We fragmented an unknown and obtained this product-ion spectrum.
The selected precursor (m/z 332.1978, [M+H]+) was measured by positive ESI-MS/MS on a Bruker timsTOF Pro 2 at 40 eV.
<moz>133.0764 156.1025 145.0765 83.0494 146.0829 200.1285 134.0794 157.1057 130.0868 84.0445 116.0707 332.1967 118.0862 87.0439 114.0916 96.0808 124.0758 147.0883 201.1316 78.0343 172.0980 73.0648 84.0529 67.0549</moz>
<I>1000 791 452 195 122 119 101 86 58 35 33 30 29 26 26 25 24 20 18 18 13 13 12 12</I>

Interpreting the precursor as [M+H]+ gives M = 332.1978 - 1.0073, i.e. 331.1905 Da.
At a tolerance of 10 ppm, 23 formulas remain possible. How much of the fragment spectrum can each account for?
C11H25N9OS +0.7 ppm, 77%
C18H25N3O3 +2.8 ppm, 89%
C16H22FN7 -4.7 ppm, 47%
C12H26N7O2P +5.9 ppm, 78%
C11H22FN9O2 +7.5 ppm, 75%
The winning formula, C18H25N3O3, shows a +2.8 ppm deviation and RDBE 8.
Assign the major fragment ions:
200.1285 C10H18NO3+, loss of C8H8N2
156.1025 C8H14NO2+, loss of C10H12N2O
145.0765 C9H9N2+, loss of C9H17NO3
133.0764 C8H9N2+, loss of C10H17NO3
130.0868 C6H12NO2+, loss of C12H14N2O
116.0707 C5H10NO2+, loss of C13H16N2O
84.0445 C4H6NO+, loss of C14H20N2O2
83.0494 C5H7O+, loss of C13H19N3O2
Likely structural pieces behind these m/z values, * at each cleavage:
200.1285 *CN(CCC(=O)OC)C1CCOCC1
156.1025 *C(=O)CCN(*)C1CCOCC1
145.0765 *Cc1c(C)nc2ccccn12
133.0764 *c1c(C)nc2ccccn12
These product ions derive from COC(=O)CCN(Cc1c(C)nc2ccccn12)C1CCOCC1, molecular formula C18H25N3O3.
